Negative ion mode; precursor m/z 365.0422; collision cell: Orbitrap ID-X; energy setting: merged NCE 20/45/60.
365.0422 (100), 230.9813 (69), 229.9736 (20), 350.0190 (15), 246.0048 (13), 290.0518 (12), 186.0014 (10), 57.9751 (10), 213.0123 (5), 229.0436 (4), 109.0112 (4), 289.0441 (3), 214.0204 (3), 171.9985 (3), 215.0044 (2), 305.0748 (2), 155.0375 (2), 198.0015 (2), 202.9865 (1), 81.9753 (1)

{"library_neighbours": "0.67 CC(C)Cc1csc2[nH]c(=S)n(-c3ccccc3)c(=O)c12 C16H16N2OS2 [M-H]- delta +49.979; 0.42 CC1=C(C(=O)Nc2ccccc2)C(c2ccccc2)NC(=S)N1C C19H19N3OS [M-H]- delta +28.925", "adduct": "[M-H]-", "formula": "C19H14N2O2S2", "neutral_losses": "CH3 (a methyl radical) to 350.0190", "groups": "methoxy; benzene ring; thiophene; pyrimidine", "smiles": "COc1ccc(-c2csc3[nH]c(=S)n(-c4ccccc4)c(=O)c23)cc1"}
